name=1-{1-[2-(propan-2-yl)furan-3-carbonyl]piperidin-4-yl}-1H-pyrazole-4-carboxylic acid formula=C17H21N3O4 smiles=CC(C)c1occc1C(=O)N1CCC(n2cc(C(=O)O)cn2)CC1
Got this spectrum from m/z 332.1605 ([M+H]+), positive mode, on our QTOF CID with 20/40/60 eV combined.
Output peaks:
strong (>30%): 137.0606
medium (5-30%): 79.0552 81.0709 332.1613
weak (<5%): 91.0549 94.0420 109.0292 109.0655 122.0368 178.0985 314.1509
Collision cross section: 181.8
